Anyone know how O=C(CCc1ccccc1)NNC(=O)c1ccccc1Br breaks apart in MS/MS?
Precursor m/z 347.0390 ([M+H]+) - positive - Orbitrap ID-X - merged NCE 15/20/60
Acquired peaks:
m/z 59.0237, 104 (CH3N2O+); 91.0538, 45 (C7H7+); 94.0409, 73; 105.0696, 242 (C8H9+); 133.0647, 21 (C9H9O+); 172.9594, 35; 182.9439, 592 (C7H4BrO+); 214.9814, 999 (C7H8BrN2O+); 347.0388, 26 (C16H16BrN2O2+)
